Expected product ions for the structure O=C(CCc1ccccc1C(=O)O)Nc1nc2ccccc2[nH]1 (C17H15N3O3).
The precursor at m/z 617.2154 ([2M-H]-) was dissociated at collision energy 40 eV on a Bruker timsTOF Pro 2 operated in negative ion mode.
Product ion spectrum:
132.057 (18) (C7H6N3-)
158.036 (19) (C8H4N3O-)
264.115 (41) (C16H14N3O-)
290.095 (4) (C17H12N3O2-)
308.105 (100) (C17H14N3O3-)
